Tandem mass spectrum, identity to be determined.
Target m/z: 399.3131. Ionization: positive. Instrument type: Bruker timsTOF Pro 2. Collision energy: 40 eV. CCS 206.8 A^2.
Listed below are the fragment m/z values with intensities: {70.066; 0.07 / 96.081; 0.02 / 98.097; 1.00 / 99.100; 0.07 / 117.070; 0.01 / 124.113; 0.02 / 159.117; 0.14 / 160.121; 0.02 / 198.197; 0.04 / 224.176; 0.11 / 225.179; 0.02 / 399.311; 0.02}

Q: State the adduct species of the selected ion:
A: [M+H]+
Q: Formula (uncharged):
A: C24H38N4O
Q: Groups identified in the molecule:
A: tertiary amine; urea; benzene ring; piperidine
Q: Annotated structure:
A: CC(NC(=O)NC1CCN(C2CCN(C)CC2)CC1)c1ccc2c(c1)CCCC2
